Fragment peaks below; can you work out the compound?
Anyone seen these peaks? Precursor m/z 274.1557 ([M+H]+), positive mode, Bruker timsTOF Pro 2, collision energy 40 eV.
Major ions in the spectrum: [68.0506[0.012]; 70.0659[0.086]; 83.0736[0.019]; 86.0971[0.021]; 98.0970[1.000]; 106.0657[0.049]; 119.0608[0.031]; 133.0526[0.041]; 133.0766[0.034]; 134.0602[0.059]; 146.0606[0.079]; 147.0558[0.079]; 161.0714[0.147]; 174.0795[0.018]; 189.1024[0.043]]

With [M+H]+ as the ion type, we get M = 274.1557 - 1.0073 = 273.1484.
Considering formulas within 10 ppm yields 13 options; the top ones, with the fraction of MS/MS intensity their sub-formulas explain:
C15H19N3O2 +2.6 ppm, 94%
C10H20ClN7 +5.7 ppm, 74%
C8H16FN9O +8.2 ppm, 90%
We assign C15H19N3O2, which fits the MS/MS peaks best (+2.6 ppm; RDBE = 8).
Here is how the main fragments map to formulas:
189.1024 C11H13N2O+, loss of C4H7NO
161.0714 C9H9N2O+, loss of C6H11NO
147.0558 C8H7N2O+, loss of C7H13NO
146.0606 C9H8NO+, loss of C6H12N2O
134.0602 C8H8NO+, loss of C7H12N2O
133.0526 C8H7NO+, loss of C7H13N2O
106.0657 C7H8N+, loss of C8H12N2O2
98.0970 C6H12N+, loss of C9H8N2O2
70.0659 C4H8N+, loss of C11H12N2O2
Compound: 2-[cyclopropyl(ethyl)amino]-N-(2-oxo-2,3-dihydro-1H-indol-5-yl)acetamide. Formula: C15H19N3O2. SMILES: C(C)N(CC(=O)Nc1ccc2c(c1)CC(=O)N2)C1CC1.
